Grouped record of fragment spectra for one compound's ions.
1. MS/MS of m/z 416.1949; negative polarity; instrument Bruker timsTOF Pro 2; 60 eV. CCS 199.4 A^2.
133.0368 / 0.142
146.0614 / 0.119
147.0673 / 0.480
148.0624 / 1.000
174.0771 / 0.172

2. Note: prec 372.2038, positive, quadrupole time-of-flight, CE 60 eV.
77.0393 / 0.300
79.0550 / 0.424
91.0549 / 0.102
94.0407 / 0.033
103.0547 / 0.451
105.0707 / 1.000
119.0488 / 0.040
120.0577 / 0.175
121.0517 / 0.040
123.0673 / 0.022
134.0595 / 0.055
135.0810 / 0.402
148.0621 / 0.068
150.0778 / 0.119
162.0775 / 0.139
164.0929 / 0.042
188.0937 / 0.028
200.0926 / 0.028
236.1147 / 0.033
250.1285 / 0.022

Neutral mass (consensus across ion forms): 371.1967 from 416.1949 as [M+HCOO]-; 371.1965 from 372.2038 as [M+H]+
{"formula": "C19H25N5O3", "fragments": "from the [M+HCOO]- precursor, 148.0624 C6H6N5-; 147.0673 C7H7N4-; 146.0614 C9H8NO-", "smiles": "n1cnc2c(ncn2C(CO)C(C)O)c1N(C)CCc1ccccc1OC"}
